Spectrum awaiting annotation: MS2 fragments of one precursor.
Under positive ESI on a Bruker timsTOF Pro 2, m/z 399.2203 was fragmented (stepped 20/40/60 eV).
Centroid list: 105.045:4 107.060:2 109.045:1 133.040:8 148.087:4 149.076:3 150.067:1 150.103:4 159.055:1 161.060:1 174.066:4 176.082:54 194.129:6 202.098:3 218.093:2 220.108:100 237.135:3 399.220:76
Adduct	[M+H]+
Neutral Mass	398.2118
Precursor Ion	C22H28FN4O2+
Formula	C22H27FN4O2
Smiles	Cc1nc(N2CCOCC2)ccc1NC(=O)NC1(c2ccc(F)cc2)CCCC1
